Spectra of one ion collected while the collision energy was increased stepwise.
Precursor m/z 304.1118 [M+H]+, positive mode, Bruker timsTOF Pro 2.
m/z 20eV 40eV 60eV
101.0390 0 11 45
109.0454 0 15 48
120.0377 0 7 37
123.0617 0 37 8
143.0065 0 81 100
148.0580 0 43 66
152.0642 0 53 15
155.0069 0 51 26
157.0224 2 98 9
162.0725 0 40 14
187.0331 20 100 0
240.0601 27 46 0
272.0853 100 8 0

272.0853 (C13H16ClFNO2+) is most intense at low collision energy but is overtaken by 143.0065 (C7H5ClF+) at high collision energy.
1. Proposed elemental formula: C14H19ClFNO3
2. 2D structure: COC(CN1CCOC(c2ccc(F)cc2Cl)C1)OC
